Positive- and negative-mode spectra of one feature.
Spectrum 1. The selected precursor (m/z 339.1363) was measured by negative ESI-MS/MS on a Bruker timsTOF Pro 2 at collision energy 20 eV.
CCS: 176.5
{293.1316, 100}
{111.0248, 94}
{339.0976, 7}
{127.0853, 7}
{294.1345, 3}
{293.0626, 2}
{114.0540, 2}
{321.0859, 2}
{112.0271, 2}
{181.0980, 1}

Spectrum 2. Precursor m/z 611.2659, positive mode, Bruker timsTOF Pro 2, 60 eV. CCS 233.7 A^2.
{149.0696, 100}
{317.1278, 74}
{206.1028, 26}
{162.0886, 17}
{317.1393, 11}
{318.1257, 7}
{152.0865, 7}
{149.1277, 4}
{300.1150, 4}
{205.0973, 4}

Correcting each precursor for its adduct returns 294.1381 from 339.1363 as [M+HCOO]-; 294.1383 from 611.2659 as [2M+Na]+.
1. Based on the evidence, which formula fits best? C15H19FN2O3
2. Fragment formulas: from the [2M+Na]+ precursor, 205.0973 C11H13N2O2+, 162.0886 C8H13NNaO+, 152.0865 C9H11FN+, 149.0696 C6H10N2NaO+
3. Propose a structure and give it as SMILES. CC(Oc1ccc(F)cc1)C(=O)N1CCCC(C(N)=O)C1
